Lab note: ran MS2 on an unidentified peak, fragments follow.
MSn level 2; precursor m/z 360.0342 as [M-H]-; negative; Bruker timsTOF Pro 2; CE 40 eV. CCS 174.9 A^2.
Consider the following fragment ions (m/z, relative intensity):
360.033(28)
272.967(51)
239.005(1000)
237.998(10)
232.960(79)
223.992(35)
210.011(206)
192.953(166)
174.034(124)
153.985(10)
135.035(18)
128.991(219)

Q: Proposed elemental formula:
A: C12H13ClFN5O3S
Q: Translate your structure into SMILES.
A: CN(C)C(=O)Cn1cnc(NS(=O)(=O)c2ccc(F)cc2Cl)n1
